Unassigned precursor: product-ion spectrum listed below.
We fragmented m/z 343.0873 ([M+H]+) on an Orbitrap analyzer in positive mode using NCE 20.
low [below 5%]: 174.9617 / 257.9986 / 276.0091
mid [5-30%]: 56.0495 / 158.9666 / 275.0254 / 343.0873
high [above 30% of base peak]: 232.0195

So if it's [M+H]+, the molecule itself is 343.0873 - 1.0073 = 342.0800 Da.
Taking C15H19ClN2O3S from the 53 candidates at 5 ppm (-1.4 ppm error, RDBE 7).
Diagnostic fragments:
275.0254 C10H12ClN2O3S+, loss of C5H8
257.9986 C10H9ClNO3S+, loss of C5H11N
232.0195 C9H11ClNO2S+, loss of C6H9NO
158.9666 C6H4ClOS+, loss of C9H16N2O2
56.0495 C3H6N+, loss of C12H14ClNO3S
Give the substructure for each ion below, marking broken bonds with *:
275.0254 *NC(=O)N1CC(S(=O)(=O)c2ccc(Cl)cc2)C1
257.9986 *C(=O)N1CC(S(=O)(=O)c2ccc(Cl)cc2)C1
232.0195 *N1CC(S(=O)(=O)c2ccc(Cl)cc2)C1
56.0495 *C1CN(*)C1
Compound: O=C(NC1CCCC1)N1CC(S(=O)(=O)c2ccc(Cl)cc2)C1; Formula: C15H19ClN2O3S
